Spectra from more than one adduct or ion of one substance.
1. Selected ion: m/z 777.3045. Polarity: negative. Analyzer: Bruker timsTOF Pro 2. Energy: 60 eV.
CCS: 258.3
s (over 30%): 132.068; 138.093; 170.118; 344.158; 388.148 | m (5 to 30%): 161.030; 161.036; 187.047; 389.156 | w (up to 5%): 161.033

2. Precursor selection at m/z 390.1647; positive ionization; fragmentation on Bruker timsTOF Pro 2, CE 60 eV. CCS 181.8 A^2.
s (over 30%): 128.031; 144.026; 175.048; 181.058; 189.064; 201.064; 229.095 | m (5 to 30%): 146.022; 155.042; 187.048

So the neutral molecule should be 389.1559 from 777.3045 as [2M-H]-; 389.1574 from 390.1647 as [M+H]+.
Elemental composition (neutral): C17H22F3N3O4. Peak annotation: from the [M+H]+ precursor, 229.095 C11H12F3N2+, 201.064 C9H8F3N2+, 189.064 C8H8F3N2+, 187.048 C8H6F3N2+, 175.048 C7H6F3N2+. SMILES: C(COC)N(CC(=O)O)C(=O)C1CCCN(c2ncccc2C(F)(F)F)C1.
